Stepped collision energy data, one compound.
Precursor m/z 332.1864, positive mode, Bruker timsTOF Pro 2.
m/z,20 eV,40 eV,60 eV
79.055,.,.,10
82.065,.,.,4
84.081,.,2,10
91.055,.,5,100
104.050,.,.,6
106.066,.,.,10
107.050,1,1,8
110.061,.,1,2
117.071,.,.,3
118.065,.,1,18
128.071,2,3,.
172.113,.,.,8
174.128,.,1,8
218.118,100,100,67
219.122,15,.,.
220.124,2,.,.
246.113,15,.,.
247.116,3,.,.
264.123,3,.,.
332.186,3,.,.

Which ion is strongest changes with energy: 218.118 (C13H16NO2+) at the low end, 91.055 (C7H7+) at the high end.
adduct	[M+H]+
fragments	246.113 C14H16NO3+; 218.118 C13H16NO2+; 118.065 C8H8N+; 106.066 C7H8N+; 91.055 C7H7+; 84.081 C5H10N+; 79.055 C6H7+
formula	C19H25NO4
smiles	O=C(O)C1CCCN(C(=O)C(OC2CCCC2)c2ccccc2)C1
name	1-[2-(cyclopentyloxy)-2-phenylacetyl]piperidine-3-carboxylic acid
